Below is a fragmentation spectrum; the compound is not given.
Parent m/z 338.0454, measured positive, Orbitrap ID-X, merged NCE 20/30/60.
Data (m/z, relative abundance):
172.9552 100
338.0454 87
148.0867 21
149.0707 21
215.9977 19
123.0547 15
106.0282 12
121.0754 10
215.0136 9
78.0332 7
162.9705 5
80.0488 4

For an [M+H]+ ion, the uncharged species has mass 338.0454 - 1.0073 = 337.0381 Da.
50 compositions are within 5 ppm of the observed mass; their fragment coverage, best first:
C10H12FN3O7S +0.4 ppm, 100%
C14H13ClN3O3P -0.5 ppm, 100%
C15H13Cl2N3O2 -1.1 ppm, 100%
Equal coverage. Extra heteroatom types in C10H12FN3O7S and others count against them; C15H13Cl2N3O2 stands (-1.1 ppm, RDBE 10).
Taking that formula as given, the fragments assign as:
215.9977 C9H8Cl2NO+, loss of C6H6N2O
215.0136 C9H9Cl2N2+, loss of C6H5NO2
172.9552 C7H3Cl2O+, loss of C8H11N3O
149.0707 C8H9N2O+, loss of C7H5Cl2NO
148.0867 C8H10N3+, loss of C7H4Cl2O2
123.0547 C6H7N2O+, loss of C9H7Cl2NO
121.0754 C7H9N2+, loss of C8H5Cl2NO2
106.0282 C6H4NO+, loss of C9H10Cl2N2O
78.0332 C5H4N+, loss of C10H10Cl2N2O2
Here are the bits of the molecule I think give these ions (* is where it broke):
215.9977 *CCNC(=O)c1ccc(Cl)c(Cl)c1
172.9552 *C(=O)c1ccc(Cl)c(Cl)c1
149.0707 *CCNC(=O)c1ccncc1
123.0547 *NC(=O)c1ccncc1
Pretty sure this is O=C(NCCNC(=O)c1ccc(Cl)c(Cl)c1)c1ccncc1 - formula checks out as C15H13Cl2N3O2.
